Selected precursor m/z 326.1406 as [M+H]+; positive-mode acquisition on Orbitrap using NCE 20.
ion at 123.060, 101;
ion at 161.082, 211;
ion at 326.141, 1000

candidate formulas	C9H20FN7O3S (+0.3 ppm), C9H17F6N5O (-1.2 ppm), C10H24N5O3PS (-1.3 ppm), C17H16FN5O (-1.7 ppm), C12H19N7O2S (+3.8 ppm); 19 CHNOPSFCl formulas within 5 ppm
formula	C17H16FN5O
precursor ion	C17H17FN5O+
name	3-cyclopropyl-N-[2-(4-fluorophenyl)ethyl]-[1,2,4]triazolo[4,3-b]pyridazine-6-carboxamide
smiles	O=C(NCCc1ccc(F)cc1)c1ccc2nnc(C3CC3)n2n1
